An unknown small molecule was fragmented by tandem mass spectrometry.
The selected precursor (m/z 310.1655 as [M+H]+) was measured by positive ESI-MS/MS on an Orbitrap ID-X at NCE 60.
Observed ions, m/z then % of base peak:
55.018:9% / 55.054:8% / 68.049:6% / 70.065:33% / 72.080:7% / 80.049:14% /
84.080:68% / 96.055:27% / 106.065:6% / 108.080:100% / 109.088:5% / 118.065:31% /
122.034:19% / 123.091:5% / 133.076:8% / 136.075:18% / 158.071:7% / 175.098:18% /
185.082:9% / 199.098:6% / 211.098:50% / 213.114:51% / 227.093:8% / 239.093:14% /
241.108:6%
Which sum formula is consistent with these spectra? C17H19N5O. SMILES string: Cc1cccc(-c2nc3nc(CN4CCCC4)cc(=O)n3[nH]2)c1. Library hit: 2-(3-METHYLPHENYL)-5-[(PYRROLIDIN-1-YL)METHYL]-4H,7H-[1,2,4]TRIAZOLO[1,5-A]PYRIMIDIN-7-ONE.
